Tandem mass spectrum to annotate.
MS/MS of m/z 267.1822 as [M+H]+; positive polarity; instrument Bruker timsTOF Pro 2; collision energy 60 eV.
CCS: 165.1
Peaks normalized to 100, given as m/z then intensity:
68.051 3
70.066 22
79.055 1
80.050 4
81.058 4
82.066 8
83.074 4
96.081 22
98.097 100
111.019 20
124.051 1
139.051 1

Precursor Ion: C13H23N4O2+
Formula: C13H22N4O2
Groups: amide; tertiary amine; piperidine; pyrazole
Smiles: CCOc1cc(C(=O)N(C)C2CCCN(C)C2)n[nH]1
Name: 5-ethoxy-N-methyl-N-(1-methylpiperidin-3-yl)-1H-pyrazole-3-carboxamide
